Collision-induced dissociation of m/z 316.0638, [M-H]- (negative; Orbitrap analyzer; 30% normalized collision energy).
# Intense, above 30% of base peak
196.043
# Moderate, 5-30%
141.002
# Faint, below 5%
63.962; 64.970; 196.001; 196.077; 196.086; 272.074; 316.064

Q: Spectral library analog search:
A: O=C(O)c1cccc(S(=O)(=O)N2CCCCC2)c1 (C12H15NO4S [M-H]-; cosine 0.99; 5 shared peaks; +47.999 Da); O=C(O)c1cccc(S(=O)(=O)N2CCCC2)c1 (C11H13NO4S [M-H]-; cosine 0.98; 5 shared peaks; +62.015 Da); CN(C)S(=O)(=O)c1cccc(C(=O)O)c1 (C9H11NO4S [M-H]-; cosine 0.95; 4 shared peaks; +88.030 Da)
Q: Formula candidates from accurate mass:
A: C9H9F6N5O (-0.2 ppm), C9H12FN7O3S (+1.4 ppm), C7H14F3N7S2 (+2.1 ppm), C16H15NO4S (-3.5 ppm); 31 CHNOPSFCl formulas within 5 ppm
Q: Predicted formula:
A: C16H15NO4S
Q: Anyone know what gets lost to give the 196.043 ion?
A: C7H4O2
Q: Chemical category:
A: Organoheterocyclic compounds > Tetrahydroisoquinolines
Q: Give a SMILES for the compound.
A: O=C(O)c1cccc(S(=O)(=O)N2CCc3ccccc3C2)c1
